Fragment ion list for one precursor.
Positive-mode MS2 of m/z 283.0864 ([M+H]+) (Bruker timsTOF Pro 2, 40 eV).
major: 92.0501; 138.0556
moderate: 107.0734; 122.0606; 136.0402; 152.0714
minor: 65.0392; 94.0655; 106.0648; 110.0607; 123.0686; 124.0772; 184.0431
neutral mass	282.0787
precursor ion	C11H15N4O3S+
fragments	184.0431 C8H10NO2S+; 152.0714 C8H10NO2+; 138.0556 C7H8NO2+; 136.0402 C7H6NO2+; 122.0606 C7H8NO+; 110.0607 C6H8NO+; 107.0734 C7H9N+; 92.0501 C6H6N+
formula	C11H14N4O3S
rdbe	7
groups	methoxy; thioether; pyridine
smiles	COc1ccnc(CSc2n[nH]c(=O)n2C)c1OC
